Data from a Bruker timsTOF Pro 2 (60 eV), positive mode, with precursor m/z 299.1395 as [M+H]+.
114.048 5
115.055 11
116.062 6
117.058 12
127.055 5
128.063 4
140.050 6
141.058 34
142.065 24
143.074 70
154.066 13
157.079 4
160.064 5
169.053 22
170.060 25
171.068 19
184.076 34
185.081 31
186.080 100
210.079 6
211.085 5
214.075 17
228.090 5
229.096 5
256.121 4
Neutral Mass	298.1317
Formula	C17H18N2O3
Fragments	186.080 C11H10N2O+, 184.076 C12H10NO+, 171.068 C11H9NO+, 170.060 C11H8NO+, 169.053 C11H7NO+, 143.074 C10H9N+, 142.065 C10H8N+, 141.058 C10H7N+
Smiles	COc1ccc(-c2cncc(C(=O)NC3CCOC3)c2)cc1
